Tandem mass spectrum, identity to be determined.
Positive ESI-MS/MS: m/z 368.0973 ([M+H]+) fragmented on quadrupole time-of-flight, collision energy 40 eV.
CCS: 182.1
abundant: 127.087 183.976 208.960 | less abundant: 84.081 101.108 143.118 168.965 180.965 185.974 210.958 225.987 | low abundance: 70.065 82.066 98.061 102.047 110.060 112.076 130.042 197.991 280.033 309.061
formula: C16H22BrN3O2
smiles: CC(=O)NC(CC(=O)N1CCC(CN)C1)c1ccc(Br)cc1
